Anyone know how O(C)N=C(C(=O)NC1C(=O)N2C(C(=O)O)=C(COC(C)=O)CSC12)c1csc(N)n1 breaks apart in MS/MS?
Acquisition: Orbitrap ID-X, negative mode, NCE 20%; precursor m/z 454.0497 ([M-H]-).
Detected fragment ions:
57.9751: 0.034
59.0133: 0.071
110.0064: 0.061
123.9968: 0.103
163.0074: 0.041
195.0335: 0.180
205.9893: 0.050
208.0050: 0.108
239.0232: 1.000
285.0315: 0.043
316.0498: 0.111
319.0190: 0.096
